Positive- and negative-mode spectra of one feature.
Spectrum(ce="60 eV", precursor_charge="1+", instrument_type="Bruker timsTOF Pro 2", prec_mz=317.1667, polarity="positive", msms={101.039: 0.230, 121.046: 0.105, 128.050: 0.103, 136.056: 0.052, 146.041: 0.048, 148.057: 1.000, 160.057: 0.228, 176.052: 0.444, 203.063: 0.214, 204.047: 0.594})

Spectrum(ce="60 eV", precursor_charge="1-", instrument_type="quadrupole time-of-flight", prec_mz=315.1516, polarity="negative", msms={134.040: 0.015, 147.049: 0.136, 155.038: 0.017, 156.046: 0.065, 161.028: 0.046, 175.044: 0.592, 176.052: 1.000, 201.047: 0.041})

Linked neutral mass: 316.1594 from 317.1667 as [M+H]+, 316.1589 from 315.1516 as [M-H]-
Which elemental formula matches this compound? C18H21FN2O2. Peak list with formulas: from the [M-H]- precursor, 176.052 C10H7FNO-, 175.044 C10H6FNO-, 161.028 C9H4FNO-, 156.046 C10H6NO-, 147.049 C9H6FN-. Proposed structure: Cc1cc(F)cc2c(=O)c(C(=O)NC3CCCC3(C)C)c[nH]c12.
